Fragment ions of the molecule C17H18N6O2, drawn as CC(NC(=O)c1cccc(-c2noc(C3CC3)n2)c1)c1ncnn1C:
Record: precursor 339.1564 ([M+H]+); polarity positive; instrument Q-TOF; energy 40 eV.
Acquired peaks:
69.034	6
84.056	2	C3H6N3+
110.072	11	C5H8N3+
130.065	3	C9H8N+
156.068	2	C10H8N2+
185.071	17	C11H9N2O+
213.066	100	C12H9N2O2+
CCS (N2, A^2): 191.3
